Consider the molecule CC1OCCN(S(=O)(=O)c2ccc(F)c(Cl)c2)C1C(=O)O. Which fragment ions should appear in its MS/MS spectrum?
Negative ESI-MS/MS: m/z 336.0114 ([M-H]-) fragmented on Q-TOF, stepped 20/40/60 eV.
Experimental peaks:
109.0083	29
121.0452	28
128.9910	328
144.9862	999
192.9535	876
208.9482	403
247.9953	350
336.0105	129
CCS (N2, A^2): 167.1
